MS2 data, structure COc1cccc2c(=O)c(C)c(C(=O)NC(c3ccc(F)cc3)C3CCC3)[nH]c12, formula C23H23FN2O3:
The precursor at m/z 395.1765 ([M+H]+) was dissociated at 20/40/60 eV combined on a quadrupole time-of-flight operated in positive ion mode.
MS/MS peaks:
83.0298=3.6
109.0455=100.0 C7H6F+
115.0548=2.1 C9H7+
160.0761=2.9 C10H10NO+
163.0922=23.0 C11H12F+
188.0710=20.3 C11H10NO2+
216.0659=2.4 C12H10NO3+
233.0927=36.8 C12H13N2O3+
395.1771=8.0 C23H24FN2O3+
